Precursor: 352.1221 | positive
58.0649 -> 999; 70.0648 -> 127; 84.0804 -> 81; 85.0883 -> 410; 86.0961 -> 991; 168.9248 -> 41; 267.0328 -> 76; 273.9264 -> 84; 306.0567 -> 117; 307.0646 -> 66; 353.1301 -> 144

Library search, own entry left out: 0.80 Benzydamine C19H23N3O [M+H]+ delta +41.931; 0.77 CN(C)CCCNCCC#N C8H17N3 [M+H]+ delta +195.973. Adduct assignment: [M]+. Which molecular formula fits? C18H19F3N2S. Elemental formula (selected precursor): C18H19F3N2S+. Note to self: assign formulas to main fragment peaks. 306.0567 C16H11F3NS+, 86.0961 C5H12N+, 85.0883 C5H11N+, 70.0648 C4H8N+, 58.0649 C3H8N+. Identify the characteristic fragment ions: 58.0649 = dimethyliminium. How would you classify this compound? Benzothiazines / Phenothiazines. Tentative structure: CN(C)CCCN1c2ccccc2Sc2ccc(C(F)(F)F)cc21. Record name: triflupromazine. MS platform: Orbitrap ID-X. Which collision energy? merged NCE 20/30/60.
